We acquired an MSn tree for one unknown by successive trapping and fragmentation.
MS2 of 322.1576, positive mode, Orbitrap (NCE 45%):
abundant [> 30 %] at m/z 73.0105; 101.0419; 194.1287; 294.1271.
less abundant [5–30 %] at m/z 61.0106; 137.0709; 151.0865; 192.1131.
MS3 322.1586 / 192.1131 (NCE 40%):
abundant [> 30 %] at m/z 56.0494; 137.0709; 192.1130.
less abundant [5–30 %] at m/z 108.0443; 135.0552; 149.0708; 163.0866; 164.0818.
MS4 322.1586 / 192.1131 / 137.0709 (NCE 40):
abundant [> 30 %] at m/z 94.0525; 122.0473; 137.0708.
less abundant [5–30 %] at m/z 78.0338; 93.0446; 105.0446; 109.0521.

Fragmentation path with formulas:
C16H24N3O2S+, minus C6H10OS gives C10H14N3O+, minus C3H5N gives C7H9N2O+
{"adduct": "[M+H]+", "formula": "C16H23N3O2S", "smiles": "COc1cncc(N2CCN(C(=O)C3(SC)CCC3)CC2)c1"}
